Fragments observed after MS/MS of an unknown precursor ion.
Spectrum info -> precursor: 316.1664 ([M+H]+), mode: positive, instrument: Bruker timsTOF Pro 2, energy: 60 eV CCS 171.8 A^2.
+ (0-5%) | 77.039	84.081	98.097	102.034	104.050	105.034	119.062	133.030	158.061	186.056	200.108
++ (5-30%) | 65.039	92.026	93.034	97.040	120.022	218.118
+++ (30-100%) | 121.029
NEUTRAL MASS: 315.1583
DIAGNOSTIC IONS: 105.034 = benzoyl; 77.039 = phenyl
FORMULA: C17H21N3O3
SMILES: Cc1nc(COc2ccccc2C(=O)N2CCC(C)CC2)no1
